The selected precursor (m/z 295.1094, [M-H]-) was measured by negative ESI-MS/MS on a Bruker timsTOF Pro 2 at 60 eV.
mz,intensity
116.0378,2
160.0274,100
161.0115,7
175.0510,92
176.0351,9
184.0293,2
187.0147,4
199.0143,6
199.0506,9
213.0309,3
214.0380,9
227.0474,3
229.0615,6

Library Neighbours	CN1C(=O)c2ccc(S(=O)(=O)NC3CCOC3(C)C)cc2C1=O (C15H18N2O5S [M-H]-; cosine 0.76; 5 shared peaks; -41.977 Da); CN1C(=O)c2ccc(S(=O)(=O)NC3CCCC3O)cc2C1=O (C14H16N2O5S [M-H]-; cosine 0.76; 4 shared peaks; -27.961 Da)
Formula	C17H16N2O3
Groups	amide, imide, benzene ring
Smiles	CN1C(=O)c2ccc(NC(=O)C3CC4C=CC3C4)cc2C1=O
